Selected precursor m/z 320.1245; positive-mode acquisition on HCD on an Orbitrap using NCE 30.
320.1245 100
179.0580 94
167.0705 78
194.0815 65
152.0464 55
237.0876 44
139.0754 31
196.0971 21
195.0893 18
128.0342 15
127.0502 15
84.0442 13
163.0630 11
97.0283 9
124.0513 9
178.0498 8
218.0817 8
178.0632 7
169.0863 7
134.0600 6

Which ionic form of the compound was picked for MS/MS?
[M+H]+
What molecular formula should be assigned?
C15H17N3O5
Contained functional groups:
amide, methoxy, benzene ring
Annotated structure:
COc1cc(OC)c(OC)cc1C=NNC(=O)c1cc(C)on1
